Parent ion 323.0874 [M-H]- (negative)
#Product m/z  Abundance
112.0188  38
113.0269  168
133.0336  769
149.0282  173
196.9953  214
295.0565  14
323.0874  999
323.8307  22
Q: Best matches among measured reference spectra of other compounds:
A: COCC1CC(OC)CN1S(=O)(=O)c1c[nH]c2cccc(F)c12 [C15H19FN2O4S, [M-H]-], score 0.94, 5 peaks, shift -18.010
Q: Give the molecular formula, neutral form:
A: C15H17FN2O3S
Q: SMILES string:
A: O=S(=O)(c1c[nH]c2cccc(F)c12)N1CCOCC12CCC2
Q: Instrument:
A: Bruker timsTOF Pro 2
Q: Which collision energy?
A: stepped 20/40/60 eV
Q: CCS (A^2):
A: 250.9
